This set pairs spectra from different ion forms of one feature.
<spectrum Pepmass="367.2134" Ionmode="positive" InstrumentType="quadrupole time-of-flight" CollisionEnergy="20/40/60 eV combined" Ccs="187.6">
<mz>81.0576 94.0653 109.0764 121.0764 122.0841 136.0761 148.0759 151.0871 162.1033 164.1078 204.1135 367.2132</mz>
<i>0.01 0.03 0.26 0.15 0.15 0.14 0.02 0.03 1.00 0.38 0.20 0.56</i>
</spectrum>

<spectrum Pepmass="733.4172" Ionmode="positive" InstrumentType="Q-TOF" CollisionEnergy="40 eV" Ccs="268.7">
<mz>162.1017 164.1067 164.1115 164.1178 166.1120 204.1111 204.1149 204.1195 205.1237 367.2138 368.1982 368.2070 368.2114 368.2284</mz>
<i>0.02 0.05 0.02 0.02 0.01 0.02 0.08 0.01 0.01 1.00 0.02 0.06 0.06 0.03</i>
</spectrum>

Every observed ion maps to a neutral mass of 366.2061 from 367.2134 as [M+H]+; 366.2050 from 733.4172 as [2M+H]+.
Assigned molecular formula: C21H26N4O2. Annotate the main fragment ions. from the [M+H]+ precursor, 204.1135 C11H14N3O+, 164.1078 C10H14NO+, 162.1033 C9H12N3+, 121.0764 C7H9N2+, 109.0764 C6H9N2+. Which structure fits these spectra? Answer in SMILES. COc1ccc2c(c1)CCCN2C(=O)CCc1c(C)nn(CCC#N)c1C.
